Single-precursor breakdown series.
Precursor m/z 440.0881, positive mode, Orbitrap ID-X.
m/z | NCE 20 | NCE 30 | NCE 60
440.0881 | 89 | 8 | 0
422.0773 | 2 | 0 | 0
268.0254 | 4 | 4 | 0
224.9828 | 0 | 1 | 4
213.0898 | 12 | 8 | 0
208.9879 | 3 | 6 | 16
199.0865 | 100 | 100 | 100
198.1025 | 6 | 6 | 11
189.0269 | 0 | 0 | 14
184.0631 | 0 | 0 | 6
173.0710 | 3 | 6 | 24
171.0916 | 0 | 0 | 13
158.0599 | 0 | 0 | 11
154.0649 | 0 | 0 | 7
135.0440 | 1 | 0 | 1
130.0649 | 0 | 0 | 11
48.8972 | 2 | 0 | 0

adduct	[M+H]+
fragments	208.9879 C7H4F3O2S+, 199.0865 C12H11N2O+, 198.1025 C12H12N3+, 173.0710 C10H9N2O+, 171.0916 C11H11N2+
formula	C19H16F3N3O4S
smiles	O=c1ccc(-c2ccccc2)nn1CCNS(=O)(=O)c1ccc(OC(F)(F)F)cc1
